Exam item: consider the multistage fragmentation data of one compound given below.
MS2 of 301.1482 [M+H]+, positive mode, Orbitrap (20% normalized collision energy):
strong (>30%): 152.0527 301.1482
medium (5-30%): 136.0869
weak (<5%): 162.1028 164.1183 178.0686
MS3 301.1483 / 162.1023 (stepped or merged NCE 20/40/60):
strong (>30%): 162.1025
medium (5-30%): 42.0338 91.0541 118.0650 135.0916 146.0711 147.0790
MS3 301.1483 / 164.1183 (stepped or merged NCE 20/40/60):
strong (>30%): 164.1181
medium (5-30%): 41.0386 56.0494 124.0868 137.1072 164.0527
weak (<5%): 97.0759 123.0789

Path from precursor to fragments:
C16H21N4S+, minus C7H9NS gives C9H12N3+
C16H21N4S+, minus C7H7NS gives C9H14N3+
Which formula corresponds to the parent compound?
C16H20N4S
Propose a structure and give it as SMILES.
Cc1ncnc(N2CC(N3CCc4sccc4C3)C2)c1C
